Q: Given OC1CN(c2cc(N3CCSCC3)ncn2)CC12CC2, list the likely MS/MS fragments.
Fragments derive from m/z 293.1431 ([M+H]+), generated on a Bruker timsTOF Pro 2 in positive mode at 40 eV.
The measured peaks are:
```
275.1329 999
209.0859 835
293.1433 615
247.1014 414
153.0453 406
201.1136 336
197.0858 309
265.1122 287
```
